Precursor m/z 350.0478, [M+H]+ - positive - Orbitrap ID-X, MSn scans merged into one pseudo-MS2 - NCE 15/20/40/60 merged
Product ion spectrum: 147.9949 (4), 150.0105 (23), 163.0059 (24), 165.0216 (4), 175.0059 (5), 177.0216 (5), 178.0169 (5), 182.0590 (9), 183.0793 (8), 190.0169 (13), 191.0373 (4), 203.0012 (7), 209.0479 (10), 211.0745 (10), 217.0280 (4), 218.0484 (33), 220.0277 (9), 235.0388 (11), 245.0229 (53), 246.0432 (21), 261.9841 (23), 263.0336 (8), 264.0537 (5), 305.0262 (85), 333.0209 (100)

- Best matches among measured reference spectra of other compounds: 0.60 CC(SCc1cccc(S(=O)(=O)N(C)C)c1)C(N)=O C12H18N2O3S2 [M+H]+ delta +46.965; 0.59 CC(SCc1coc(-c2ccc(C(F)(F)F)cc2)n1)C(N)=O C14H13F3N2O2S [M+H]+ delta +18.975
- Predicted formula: C14H12ClN5O2S
- MS2 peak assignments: 333.0209 C14H10ClN4O2S+; 305.0262 C13H10ClN4OS+; 245.0229 C11H6ClN4O+
- Compound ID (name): HS38
- Structure, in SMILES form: CC(Sc1nc2c(cnn2-c2cccc(Cl)c2)c(=O)[nH]1)C(N)=O
